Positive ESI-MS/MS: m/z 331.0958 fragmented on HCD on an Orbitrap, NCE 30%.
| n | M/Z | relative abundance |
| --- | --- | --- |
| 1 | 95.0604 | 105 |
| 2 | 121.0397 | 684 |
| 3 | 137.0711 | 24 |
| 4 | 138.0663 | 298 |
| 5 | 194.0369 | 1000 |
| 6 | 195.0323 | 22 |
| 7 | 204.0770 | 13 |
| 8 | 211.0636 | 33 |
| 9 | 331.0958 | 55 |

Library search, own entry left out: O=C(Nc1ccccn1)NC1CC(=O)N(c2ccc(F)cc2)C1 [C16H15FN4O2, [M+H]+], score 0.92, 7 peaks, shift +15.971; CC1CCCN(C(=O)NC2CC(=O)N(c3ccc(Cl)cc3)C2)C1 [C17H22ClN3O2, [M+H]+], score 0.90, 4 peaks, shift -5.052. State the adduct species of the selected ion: [M+H]+. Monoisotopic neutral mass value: 330.0884. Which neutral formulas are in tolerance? C16H15ClN4O2 (+0.5 ppm), C19H16F2OS (-1.4 ppm), C13H19Cl2F3N2 (+2.4 ppm), C15H19ClO6 (+4.6 ppm); 40 CHNOPSFCl formulas within 5 ppm. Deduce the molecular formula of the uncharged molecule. C16H15ClN4O2. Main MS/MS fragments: 194.0369 C10H9ClNO+; 138.0663 C6H8N3O+; 121.0397 C6H5N2O+. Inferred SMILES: O=C(Nc1cccnc1)NC1CC(=O)N(c2ccc(Cl)cc2)C1.
